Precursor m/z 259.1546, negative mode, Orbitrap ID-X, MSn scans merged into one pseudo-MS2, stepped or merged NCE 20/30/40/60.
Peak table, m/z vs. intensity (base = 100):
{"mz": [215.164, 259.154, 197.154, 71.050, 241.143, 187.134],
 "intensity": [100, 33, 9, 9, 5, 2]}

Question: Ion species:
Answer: [M-H]-
Question: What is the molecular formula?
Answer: C13H24O5
Question: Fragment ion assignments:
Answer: 215.164 C12H23O3-, 197.154 C12H21O2-, 71.050 C4H7O-
Question: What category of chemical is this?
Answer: Medium-chain hydroxy acids and derivatives
Question: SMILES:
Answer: C(CC(=O)O)C(CCCCCCC(C)O)C(=O)O
